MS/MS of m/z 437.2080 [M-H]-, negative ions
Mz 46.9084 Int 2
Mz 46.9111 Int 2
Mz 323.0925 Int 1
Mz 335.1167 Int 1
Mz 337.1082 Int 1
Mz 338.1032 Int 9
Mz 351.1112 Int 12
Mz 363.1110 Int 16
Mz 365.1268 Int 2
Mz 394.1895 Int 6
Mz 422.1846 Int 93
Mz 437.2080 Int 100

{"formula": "C26H26N6O", "fragments": "422.1846 C25H22N6O-, 363.1110 C22H13N5O-, 351.1112 C21H13N5O-", "smiles": "COc1ccc(-c2nc3ccc(-c4nc5ccc(N6CCN(C)CC6)cc5[nH]4)cc3[nH]2)cc1", "instrument": "Orbitrap ID-X", "collision_energy": "NCE 20/45/60 merged"}
